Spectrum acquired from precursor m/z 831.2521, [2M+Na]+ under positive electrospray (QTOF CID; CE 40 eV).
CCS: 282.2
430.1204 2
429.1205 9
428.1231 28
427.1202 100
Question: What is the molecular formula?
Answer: C22H20N4O2S
